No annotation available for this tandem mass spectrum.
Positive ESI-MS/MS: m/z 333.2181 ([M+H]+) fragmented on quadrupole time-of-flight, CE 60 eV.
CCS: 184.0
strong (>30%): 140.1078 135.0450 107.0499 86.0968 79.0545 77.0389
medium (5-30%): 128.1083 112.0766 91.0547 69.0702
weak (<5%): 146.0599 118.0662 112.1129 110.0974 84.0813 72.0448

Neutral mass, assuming [M+H]+: 333.2181 - 1.0073 = 332.2108 Da.
At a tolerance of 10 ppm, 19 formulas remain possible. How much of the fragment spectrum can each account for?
C12H28N8OS +0.4 ppm, 86%
C19H28N2O3 +2.5 ppm, 99%
C13H29N6O2P +5.6 ppm, 87%
C12H25FN8O2 +7.1 ppm, 87%
C14H26F2N6O -8.4 ppm, 86%
best_formula=C19H28N2O3 ppm_error=+2.5 rdbe=7
Explained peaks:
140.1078 C8H14NO+, loss of C11H15NO2
135.0450 C8H7O2+, loss of C11H22N2O
112.0766 C6H10NO+, loss of C13H19NO2
107.0499 C7H7O+, loss of C12H22N2O2
86.0968 C5H12N+, loss of C14H17NO3
79.0545 C6H7+, loss of C13H22N2O3
77.0389 C6H5+, loss of C13H24N2O3; phenyl
Name: N-[3-oxo-3-(piperidin-1-yl)propyl]-2-[2-(propan-2-yloxy)phenyl]acetamide; Formula: C19H28N2O3; SMILES: CC(C)Oc1ccccc1CC(=O)NCCC(=O)N1CCCCC1
